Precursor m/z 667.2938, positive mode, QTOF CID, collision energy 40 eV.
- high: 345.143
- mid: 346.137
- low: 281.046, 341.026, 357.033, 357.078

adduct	[2M+Na]+
neutral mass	322.1529
formula	C16H22N2O5
fragments	345.143 C16H22N2NaO5+
rdbe	7
